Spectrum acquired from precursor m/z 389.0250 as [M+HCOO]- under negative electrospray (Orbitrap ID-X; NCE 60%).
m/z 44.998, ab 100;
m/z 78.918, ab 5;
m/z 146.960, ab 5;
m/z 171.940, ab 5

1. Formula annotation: C15H13BrN4O
2. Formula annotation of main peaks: 171.940 C5H3BrNO-, 78.918 Br-
3. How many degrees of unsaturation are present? 11
4. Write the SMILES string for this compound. N#Cc1cc(N2CCC(Oc3ccncc3Br)C2)ccn1
